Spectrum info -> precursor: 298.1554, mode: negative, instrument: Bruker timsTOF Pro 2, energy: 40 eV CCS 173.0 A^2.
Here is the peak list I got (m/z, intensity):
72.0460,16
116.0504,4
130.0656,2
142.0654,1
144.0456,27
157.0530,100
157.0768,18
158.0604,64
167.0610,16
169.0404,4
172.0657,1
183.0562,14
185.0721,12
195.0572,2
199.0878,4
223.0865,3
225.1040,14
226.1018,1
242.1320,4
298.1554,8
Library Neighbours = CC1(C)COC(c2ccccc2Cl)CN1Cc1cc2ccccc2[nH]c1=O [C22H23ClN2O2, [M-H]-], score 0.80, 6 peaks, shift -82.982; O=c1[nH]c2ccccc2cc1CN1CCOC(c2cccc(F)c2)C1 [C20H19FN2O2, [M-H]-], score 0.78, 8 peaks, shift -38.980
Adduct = [M-H]-
Neutral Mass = 299.1634
Formula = C17H21N3O2
Fragments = 167.0610 C11H7N2-; 158.0604 C10H8NO-; 157.0768 C10H9N2-; 157.0530 C10H7NO-; 144.0456 C9H6NO-
Smiles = c1cccc2c(CN3CCC(NC(=O)CC)C3)cc(=O)[nH]c12
